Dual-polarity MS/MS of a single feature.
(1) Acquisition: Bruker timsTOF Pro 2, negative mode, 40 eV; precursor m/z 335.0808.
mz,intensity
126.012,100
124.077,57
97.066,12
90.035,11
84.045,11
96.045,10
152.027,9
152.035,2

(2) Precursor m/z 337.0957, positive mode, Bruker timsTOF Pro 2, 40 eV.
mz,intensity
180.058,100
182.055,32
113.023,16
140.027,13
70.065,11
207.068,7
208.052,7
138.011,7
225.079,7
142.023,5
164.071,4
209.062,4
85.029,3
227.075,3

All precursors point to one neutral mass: 336.0881 from 335.0808 as [M-H]-; 336.0884 from 337.0957 as [M+H]+.
1. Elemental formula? C16H17ClN2O4
2. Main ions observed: from the [M+H]+ precursor, 207.068 C11H12ClN2+; 180.058 C10H11ClN+; 140.027 C7H7ClN+; 113.023 C5H5O3+; 70.065 C4H8N+
3. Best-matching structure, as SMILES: O=C(O)C1CC1C(=O)NC1CCCN(c2ccccc2Cl)C1=O
